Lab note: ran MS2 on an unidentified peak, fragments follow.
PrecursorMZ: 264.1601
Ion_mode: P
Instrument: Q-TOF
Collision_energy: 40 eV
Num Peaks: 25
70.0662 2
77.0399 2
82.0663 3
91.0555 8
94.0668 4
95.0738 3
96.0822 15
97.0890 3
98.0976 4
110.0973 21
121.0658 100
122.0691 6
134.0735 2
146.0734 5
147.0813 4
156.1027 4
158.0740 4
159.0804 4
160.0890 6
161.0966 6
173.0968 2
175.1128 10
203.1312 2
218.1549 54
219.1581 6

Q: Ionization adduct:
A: [M+H]+
Q: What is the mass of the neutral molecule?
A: 263.1521
Q: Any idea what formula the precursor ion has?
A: C15H22NO3+
Q: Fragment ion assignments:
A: 218.1549 C14H20NO+; 175.1128 C12H15O+; 161.0966 C11H13O+; 160.0890 C11H12O+; 121.0658 C8H9O+; 110.0973 C7H12N+; 96.0822 C6H10N+; 91.0555 C7H7+
Q: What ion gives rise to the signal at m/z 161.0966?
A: C11H13O+
Q: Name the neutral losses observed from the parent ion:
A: CH2O2 (formic acid (or H2O + CO)) to 218.1549
Q: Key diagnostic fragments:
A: 121.0658 = methoxybenzyl, 91.0555 = benzyl/tropylium
Q: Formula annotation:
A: C15H21NO3
Q: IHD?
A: 6
Q: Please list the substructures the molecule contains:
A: carboxylic acid, methoxy, tertiary amine, benzene ring, piperidine
Q: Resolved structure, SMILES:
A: COc1ccc(CC2CCN(CC(=O)O)CC2)cc1
